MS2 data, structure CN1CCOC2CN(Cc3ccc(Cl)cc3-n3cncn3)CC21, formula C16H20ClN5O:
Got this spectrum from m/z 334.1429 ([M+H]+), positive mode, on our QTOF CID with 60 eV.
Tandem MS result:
strong [> 30 %]: [157.0639]
medium [5–30 %]: [103.0419 [C7H5N+] / 130.0531 / 192.0325 [C9H7ClN3+] / 165.0216 / 102.0464 / 101.0387]
weak [≤ 5 %]: [112.0760 [C6H10NO+] / 85.0763 [C4H9N2+] / 102.0341 [C7H4N+] / 138.0105 [C7H5ClN+] / 82.0653 [C5H8N+] / 100.0760 [C5H10NO+]]
CCS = 174.5
